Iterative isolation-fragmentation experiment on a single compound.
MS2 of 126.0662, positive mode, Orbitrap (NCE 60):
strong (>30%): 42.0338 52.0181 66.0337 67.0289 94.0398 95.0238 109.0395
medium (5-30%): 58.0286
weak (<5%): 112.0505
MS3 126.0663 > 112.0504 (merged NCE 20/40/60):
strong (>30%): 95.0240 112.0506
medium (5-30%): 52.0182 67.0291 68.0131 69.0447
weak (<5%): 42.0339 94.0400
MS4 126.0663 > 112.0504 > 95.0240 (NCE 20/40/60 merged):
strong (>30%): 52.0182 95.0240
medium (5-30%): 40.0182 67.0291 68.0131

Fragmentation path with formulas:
C5H8N3O+ -(CH2)-> C4H6N3O+ -(H3N)-> C4H3N2O+
{"adduct": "[M+H]+", "formula": "C5H7N3O", "smiles": "COc1nccc(N)n1", "name": "2-methoxypyrimidin-4-amine"}
